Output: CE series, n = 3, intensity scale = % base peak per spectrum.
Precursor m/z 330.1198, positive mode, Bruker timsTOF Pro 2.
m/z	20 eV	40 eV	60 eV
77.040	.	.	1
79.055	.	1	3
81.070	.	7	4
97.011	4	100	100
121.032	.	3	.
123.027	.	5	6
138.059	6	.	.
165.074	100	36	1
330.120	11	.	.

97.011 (C5H5S+) becomes the base peak at high energy, while 165.074 (C10H13S+) holds that role at low energy.
Adduct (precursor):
[M+H]+
Assign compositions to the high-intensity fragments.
165.074 C10H13S+, 97.011 C5H5S+
Suggest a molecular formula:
C15H23NO3S2
Name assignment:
N-(3-methanesulfonylpropyl)-1-(thiophen-2-yl)cyclohexane-1-carboxamide
Identify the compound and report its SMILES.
C1CCC(C(=O)NCCCS(C)(=O)=O)(c2cccs2)CC1
